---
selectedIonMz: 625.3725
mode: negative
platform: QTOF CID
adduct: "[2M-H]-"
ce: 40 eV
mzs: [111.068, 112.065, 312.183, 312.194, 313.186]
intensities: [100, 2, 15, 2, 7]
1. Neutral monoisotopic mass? 313.1903
2. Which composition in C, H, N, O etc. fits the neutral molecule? C17H23N5O
3. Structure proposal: CC(NC(=O)NC(c1ccccc1)C1CCCC1)c1nc[nH]n1
